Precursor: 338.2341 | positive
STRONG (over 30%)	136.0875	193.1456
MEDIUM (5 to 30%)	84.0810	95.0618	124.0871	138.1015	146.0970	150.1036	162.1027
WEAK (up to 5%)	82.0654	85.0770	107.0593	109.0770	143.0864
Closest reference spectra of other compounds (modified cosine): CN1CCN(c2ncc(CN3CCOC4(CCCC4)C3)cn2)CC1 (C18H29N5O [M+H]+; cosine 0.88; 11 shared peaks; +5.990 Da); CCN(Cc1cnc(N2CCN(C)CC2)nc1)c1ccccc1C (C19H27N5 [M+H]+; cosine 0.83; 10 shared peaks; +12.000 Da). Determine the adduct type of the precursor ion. [M+H]+. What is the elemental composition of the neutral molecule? C20H27N5. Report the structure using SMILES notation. CN1CCN(c2ncc(CN3CCCC3c3ccccc3)cn2)CC1. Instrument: Bruker timsTOF Pro 2. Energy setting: 40 eV. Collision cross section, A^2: 181.2.
